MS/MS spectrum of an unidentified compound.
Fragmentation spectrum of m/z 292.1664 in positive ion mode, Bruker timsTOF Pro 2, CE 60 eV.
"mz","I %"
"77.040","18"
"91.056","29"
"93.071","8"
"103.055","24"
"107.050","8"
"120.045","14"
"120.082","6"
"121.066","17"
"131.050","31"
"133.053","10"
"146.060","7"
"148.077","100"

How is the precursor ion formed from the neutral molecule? [M+H]+
Q: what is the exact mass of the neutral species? 291.1583
State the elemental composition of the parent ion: C15H22N3O3+
Annotate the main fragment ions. 148.077 C9H10NO+, 131.050 C9H7O+, 91.056 C7H7+
Suggest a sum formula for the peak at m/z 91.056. C7H7+
Which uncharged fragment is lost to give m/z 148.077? C6H12N2O2
Any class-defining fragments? 91.056 = benzyl/tropylium; 77.040 = phenyl
Identify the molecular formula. C15H21N3O3
Hydrogen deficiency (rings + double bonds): 7
Please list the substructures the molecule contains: amide; secondary amine; benzene ring
Structure, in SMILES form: CC(C)(CNC(=O)C1NCCOc2ccccc21)C(N)=O
Identify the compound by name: 2,2-dimethyl-3-[(2,3,4,5-tetrahydro-1,4-benzoxazepin-5-yl)formamido]propanamide
